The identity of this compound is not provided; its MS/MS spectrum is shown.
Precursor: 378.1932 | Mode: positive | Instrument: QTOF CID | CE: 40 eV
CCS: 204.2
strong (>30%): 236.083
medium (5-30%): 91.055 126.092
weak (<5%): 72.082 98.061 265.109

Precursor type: [M+H]+. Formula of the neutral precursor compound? C21H23N5O2. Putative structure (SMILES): O=C(NCCC(=O)N1CCCC1)c1cnc2c(cnn2Cc2ccccc2)c1.
